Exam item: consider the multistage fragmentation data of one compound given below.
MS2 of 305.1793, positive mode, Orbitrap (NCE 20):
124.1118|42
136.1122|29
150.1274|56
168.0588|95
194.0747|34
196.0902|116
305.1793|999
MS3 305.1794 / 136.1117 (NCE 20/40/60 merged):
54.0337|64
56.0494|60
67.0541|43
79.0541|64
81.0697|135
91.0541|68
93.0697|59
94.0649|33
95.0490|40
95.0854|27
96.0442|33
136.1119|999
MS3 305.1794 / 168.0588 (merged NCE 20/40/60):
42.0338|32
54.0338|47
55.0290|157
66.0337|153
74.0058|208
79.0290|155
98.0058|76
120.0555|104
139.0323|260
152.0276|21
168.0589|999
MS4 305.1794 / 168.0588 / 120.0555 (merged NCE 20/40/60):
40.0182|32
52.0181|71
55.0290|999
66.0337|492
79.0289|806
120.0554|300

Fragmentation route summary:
C16H25N4S+, minus C7H11N3S gives C9H14N+
C16H25N4S+, minus C9H15N gives C7H10N3S+, minus CH4S gives C6H6N3+
Ion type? [M+H]+
Which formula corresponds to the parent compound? C16H24N4S
What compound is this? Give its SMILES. S(C)c1nc(C)cc(N2CC(N3CC4CCCC4C3)C2)n1
